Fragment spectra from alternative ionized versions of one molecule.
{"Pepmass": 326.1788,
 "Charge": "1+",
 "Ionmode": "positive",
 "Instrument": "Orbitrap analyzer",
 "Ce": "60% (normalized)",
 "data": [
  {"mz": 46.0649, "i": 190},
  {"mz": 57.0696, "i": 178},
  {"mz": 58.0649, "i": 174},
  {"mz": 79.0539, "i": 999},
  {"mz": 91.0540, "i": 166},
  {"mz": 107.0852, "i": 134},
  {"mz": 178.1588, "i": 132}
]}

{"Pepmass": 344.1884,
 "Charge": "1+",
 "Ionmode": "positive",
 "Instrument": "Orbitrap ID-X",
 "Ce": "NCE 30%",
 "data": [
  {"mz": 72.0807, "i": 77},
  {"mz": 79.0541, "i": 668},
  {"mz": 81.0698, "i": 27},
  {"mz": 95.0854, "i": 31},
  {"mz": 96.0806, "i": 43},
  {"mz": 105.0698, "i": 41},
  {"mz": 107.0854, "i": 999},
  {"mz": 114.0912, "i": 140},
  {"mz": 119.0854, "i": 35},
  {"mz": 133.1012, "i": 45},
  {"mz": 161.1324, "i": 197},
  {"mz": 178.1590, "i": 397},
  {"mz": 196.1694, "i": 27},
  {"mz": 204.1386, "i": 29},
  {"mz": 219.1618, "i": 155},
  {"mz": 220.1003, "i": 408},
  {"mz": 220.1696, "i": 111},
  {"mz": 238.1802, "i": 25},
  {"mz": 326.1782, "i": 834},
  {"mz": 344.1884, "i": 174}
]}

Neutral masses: 343.1821 from 326.1788 as [M+H-H2O]+, 343.1811 from 344.1884 as [M+H]+.
1. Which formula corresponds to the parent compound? C17H29NO4S
2. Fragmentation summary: from the [M+H]+ precursor, 326.1782 C17H28NO3S+, 220.1003 C9H18NO3S+, 178.1590 C12H20N+, 107.0854 C8H11+, 79.0541 C6H7+
3. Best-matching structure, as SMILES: CC(C)S(=O)(=O)CC(=O)N1CC(C)(C)OC2(CC3CCC2C3)C1
